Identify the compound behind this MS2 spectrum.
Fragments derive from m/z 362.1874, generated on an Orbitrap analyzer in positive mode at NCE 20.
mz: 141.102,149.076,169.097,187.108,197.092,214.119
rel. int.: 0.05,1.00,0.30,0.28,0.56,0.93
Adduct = [M+H]+
Neutral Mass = 361.1802
Precursor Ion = C19H25FN3O3+
Fragments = 214.119 C9H16N3O3+; 197.092 C9H13N2O3+; 169.097 C8H13N2O2+; 149.076 C10H10F+; 141.102 C7H13N2O+
Formula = C19H24FN3O3
Rdbe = 9
Groups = amide; imide; urea; benzene ring; aryl fluoride
Smiles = O=C1NC(CC)(CC)C(=O)N1CC(=O)NC1CCCc2ccc(F)cc21
